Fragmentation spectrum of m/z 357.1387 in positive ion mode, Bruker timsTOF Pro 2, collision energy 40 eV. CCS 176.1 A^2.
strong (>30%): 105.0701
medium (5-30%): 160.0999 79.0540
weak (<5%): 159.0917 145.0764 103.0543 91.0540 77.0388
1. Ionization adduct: [M+H]+
2. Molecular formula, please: C18H20N4O2S
3. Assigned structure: Cc1ccc(CS(=O)(=O)Cc2nnnn2-c2c(C)cccc2C)cc1
